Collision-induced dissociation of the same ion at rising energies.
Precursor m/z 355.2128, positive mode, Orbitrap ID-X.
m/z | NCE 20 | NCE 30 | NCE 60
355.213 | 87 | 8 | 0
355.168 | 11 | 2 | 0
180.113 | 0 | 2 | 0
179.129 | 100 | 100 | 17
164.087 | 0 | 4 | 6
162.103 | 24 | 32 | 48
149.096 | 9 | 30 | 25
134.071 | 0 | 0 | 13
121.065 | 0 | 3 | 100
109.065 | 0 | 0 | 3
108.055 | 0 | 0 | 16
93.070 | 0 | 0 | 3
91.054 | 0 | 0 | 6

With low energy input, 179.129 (C9H15N4+) is the prominent product ion; with high energy input, 121.065 (C8H9O+) is.
- Which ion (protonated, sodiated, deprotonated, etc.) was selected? [M+H]+
- Note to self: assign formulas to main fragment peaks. 179.129 C9H15N4+, 162.103 C9H12N3+, 149.096 C10H13O+, 134.071 C7H8N3+, 121.065 C8H9O+, 108.055 C5H6N3+
- Formula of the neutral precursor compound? C20H26N4O2
- Compound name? 2-(4-methoxyphenyl)-N-[1-(pyridazin-3-yl)piperidin-3-yl]butanamide
- Deduced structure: C1CC(NC(=O)C(CC)c2ccc(OC)cc2)CN(c2cccnn2)C1
